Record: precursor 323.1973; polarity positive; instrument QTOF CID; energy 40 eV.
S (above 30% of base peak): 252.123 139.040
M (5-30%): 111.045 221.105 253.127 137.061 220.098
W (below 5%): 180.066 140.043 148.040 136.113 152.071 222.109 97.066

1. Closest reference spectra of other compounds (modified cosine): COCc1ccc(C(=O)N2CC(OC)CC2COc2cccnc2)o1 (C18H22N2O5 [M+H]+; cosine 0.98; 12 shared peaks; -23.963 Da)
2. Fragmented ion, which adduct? [M+H]+
3. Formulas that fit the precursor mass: C14H27FN2O5 (-1.2 ppm), C17H26N2O4 (+2.4 ppm), C15H25F3N2O2 (+10.0 ppm); 23 CHNOPSFCl formulas within 10 ppm
4. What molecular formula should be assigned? C17H26N2O4
5. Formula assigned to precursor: C17H27N2O4+
6. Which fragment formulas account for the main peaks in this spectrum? 252.123 C13H18NO4+, 220.098 C12H14NO3+, 180.066 C9H10NO3+, 139.040 C7H7O3+, 111.045 C6H7O2+
7. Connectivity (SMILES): COCc1ccc(C(=O)N2CC(OC)CC2CN2CCCC2)o1
